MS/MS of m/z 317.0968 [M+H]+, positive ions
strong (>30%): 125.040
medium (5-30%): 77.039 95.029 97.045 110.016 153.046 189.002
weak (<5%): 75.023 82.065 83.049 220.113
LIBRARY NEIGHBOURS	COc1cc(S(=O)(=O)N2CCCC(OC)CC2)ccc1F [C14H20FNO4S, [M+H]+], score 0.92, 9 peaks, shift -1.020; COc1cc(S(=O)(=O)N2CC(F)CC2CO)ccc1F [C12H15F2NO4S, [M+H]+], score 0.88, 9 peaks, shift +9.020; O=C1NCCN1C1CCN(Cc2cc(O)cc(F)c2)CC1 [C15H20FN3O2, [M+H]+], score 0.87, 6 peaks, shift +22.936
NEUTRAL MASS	316.0893
CANDIDATE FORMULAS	C13H17FN2O4S (+0.7 ppm), C16H14ClFN4 (+1.3 ppm), C24H12O (+2.2 ppm), C14H18FO5P (+6.1 ppm), C21H16OS (-8.4 ppm); 67 CHNOPSFCl formulas within 10 ppm
FORMULA	C13H17FN2O4S
FRAGMENTS	189.002 C7H6FO3S+; 125.040 C7H6FO+; 110.016 C6H3FO+; 97.045 C6H6F+; 95.029 C6H4F+; 82.065 C5H8N+; 77.039 C6H5+
NAME	(3S,4S)-1-(4-fluoro-3-methoxybenzenesulfonyl)-4-methylpyrrolidine-3-carboxamide
SMILES	c1c(S(=O)(=O)N2CC(C)C(C(N)=O)C2)ccc(F)c1OC
INSTRUMENT	Bruker timsTOF Pro 2
COLLISION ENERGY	40 eV
CCS	166.4
